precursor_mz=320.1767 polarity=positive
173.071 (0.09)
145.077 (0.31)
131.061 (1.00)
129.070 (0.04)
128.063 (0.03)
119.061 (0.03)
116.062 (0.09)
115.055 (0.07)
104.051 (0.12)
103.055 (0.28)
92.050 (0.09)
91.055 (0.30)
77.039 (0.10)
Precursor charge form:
[M+H]+
Proposed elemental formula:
C20H21N3O
What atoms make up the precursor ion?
C20H22N3O+
Main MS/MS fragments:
145.077 C9H9N2+; 131.061 C8H7N2+; 91.055 C7H7+
Total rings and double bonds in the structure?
12
Proposed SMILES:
C1CC1(CNC(=O)CCc1nc2ccccc2[nH]1)c1ccccc1
Which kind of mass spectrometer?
Bruker timsTOF Pro 2
CE:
60 eV
Collision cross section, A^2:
178.9
